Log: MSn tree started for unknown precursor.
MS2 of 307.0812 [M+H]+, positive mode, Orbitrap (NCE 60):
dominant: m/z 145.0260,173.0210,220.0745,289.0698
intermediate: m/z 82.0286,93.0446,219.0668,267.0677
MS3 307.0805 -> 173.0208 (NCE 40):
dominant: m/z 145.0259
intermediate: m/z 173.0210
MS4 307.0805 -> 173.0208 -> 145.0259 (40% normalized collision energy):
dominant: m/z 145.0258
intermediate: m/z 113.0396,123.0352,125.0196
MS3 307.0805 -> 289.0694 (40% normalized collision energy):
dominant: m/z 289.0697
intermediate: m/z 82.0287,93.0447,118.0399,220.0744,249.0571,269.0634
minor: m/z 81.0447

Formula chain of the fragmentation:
C14H10F3N4O+ -(C6H6N4)-> C8H4F3O+ -(CO)-> C7H4F3+
C14H10F3N4O+ -(H2O)-> C14H8F3N4+
1. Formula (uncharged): C14H9F3N4O
2. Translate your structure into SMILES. O=C(Nc1cccn2ncnc12)c1ccccc1C(F)(F)F
3. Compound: N-{[1,2,4]TRIAZOLO[1,5-A]PYRIDIN-8-YL}-2-(TRIFLUOROMETHYL)BENZAMIDE
